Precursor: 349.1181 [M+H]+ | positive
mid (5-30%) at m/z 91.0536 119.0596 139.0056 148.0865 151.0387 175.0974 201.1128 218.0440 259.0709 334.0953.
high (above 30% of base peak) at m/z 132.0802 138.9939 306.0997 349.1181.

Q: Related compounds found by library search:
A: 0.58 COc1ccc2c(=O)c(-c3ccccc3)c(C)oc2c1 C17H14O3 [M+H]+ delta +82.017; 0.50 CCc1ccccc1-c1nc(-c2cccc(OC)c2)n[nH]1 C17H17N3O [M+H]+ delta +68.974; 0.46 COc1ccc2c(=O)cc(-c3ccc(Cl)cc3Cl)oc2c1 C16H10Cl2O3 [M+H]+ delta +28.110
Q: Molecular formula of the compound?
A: C20H16N2O4
Q: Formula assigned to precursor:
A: C20H17N2O4+
Q: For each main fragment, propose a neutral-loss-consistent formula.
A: 334.0953 C19H14N2O4+, 306.0997 C18H14N2O3+, 259.0709 C13H11N2O4+, 91.0536 C7H7+
Q: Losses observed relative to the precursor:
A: CH3 (a methyl radical) to 334.0953
Q: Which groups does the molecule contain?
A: methoxy; benzene ring; pyrimidine
Q: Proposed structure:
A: COc1ccc2c(=O)c3c(=O)n(-c4ccc(C)cc4)c(C)nc3oc2c1
Q: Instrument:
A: Orbitrap ID-X
Q: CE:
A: NCE 60%
